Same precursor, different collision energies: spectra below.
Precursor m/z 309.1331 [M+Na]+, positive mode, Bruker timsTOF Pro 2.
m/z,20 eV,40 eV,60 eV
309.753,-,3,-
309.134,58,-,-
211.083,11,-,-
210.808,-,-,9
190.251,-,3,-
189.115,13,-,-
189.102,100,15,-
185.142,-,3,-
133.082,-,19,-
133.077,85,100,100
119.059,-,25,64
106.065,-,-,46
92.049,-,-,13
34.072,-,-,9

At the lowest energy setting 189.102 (C11H13N2O+) is the base peak; at the highest, 133.077 (C8H9N2+) is.
MolecularFormula: C15H18N4O2. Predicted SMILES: CC1CN(Cc2noc(CC)n2)c2ccccc2NC1=O. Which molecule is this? 5-[(5-ethyl-1,2,4-oxadiazol-3-yl)methyl]-3-methyl-2,3,4,5-tetrahydro-1H-1,5-benzodiazepin-2-one.
